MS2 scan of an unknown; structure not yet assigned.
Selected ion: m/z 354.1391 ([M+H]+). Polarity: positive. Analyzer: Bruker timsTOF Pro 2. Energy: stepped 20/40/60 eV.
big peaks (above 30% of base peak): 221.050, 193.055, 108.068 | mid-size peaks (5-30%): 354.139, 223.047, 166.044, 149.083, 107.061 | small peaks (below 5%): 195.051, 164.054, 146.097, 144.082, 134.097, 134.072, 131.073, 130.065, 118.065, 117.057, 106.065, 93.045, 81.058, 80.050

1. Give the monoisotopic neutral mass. 353.1310
2. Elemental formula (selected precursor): C18H20N5OS+
3. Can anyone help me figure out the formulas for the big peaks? 221.050 C9H9N4OS+, 193.055 C8H9N4S+, 149.083 C7H9N4+, 146.097 C10H12N+, 81.058 C5H7N+
4. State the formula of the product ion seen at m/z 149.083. C7H9N4+
5. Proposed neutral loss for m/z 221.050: C9H11N
6. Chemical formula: C18H19N5OS
7. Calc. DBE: 12
8. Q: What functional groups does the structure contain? amide, thioether, benzene ring, pyrimidine
9. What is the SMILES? Cc1cc(C)n2c(SCC(=O)N3c4ccccc4CC3C)nnc2n1
